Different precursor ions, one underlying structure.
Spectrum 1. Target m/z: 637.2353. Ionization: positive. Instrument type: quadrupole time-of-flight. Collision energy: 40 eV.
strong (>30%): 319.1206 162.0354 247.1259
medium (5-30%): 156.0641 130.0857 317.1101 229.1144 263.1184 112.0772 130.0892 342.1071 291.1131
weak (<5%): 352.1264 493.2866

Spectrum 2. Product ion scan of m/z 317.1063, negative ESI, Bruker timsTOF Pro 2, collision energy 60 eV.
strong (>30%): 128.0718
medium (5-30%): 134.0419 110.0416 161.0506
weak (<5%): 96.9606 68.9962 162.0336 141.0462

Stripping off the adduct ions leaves 318.1140 from 637.2353 as [2M+H]+; 318.1136 from 317.1063 as [M-H]-.
Which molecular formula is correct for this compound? C15H15FN4O3. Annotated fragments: from the [M-H]- precursor, 128.0718 C6H10NO2-, 68.9962 C3HO2-. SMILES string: CC1(C(=O)O)CCN(C(=O)c2cn(-c3ccc(F)cc3)nn2)C1. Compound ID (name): 1-[1-(4-fluorophenyl)-1H-1,2,3-triazole-4-carbonyl]-3-methylpyrrolidine-3-carboxylic acid.
